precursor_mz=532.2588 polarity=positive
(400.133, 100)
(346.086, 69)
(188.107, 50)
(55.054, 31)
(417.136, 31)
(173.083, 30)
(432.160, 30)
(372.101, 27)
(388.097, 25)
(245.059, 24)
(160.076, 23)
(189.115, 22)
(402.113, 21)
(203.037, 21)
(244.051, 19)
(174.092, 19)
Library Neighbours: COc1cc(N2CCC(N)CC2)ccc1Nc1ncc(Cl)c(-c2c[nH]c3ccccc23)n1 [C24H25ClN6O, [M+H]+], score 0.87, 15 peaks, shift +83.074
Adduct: [M+H]+
Candidate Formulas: C29H34ClN7O (+0.4 ppm), C25H35FN7O3P (-1.5 ppm), C28H38ClF4NO2 (-2.3 ppm), C20H40Cl2FN7O4 (+2.3 ppm), C18H35F6N5O6 (+4.5 ppm); 132 CHNOPSFCl formulas within 5 ppm
Formula: C29H34ClN7O
Fragments: 417.136 C23H20ClN5O+, 400.133 C23H19ClN5+, 346.086 C19H13ClN5+, 188.107 C12H14NO+, 55.054 C4H7+
Class: Piperidines / Phenylpiperidines
Groups: methoxy, tertiary amine, aniline nitrogen, benzene ring, indole, piperidine, piperazine
Smiles: C1(N2CCN(C)CC2)CCN(c2ccc(Nc3ncc(Cl)c(-c4c[nH]c5ccccc45)n3)c(OC)c2)CC1
Name: HG-14-10-04
Instrument: Orbitrap ID-X
Collision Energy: NCE 60%
